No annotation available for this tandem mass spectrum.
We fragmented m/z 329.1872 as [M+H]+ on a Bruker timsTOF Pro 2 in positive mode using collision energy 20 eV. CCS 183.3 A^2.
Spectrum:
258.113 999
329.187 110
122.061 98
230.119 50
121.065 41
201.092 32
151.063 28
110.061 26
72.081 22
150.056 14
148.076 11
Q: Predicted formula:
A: C19H24N2O3
Q: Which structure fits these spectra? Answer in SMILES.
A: Cc1ccc(OCC(=O)NCC(c2ccco2)N2CCCC2)cc1
